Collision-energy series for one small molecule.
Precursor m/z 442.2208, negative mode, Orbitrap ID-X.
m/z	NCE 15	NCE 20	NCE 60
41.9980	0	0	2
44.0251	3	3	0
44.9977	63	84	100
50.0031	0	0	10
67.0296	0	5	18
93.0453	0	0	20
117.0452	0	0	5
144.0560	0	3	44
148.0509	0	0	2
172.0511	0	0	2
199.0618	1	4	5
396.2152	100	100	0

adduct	[M+HCOO]-
fragments	396.2152 C20H26N7O2-, 144.0560 C8H6N3-, 93.0453 C5H5N2-, 67.0296 C3H3N2-, 50.0031 C3N-
formula	C20H27N7O2
smiles	O=C(CN1CCN(C(=O)NCc2cccnc2-n2ccnc2)CC1)N1CCCC1
